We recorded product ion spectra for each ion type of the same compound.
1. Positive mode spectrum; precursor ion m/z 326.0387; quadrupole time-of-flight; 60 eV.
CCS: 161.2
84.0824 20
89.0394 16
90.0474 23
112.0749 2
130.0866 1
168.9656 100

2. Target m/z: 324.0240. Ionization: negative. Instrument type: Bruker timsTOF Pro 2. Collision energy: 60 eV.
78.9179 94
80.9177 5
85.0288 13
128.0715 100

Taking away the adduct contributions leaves 325.0314 from 326.0387 as [M+H]+, 325.0313 from 324.0240 as [M-H]-.
Question: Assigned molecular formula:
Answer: C14H16BrNO3
Question: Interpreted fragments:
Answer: from the [M-H]- precursor, 128.0715 C6H10NO2-, 85.0288 C4H5O2-, 78.9179 Br-
Question: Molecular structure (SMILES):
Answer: CC1(C(=O)O)CCN(C(=O)Cc2ccccc2Br)C1
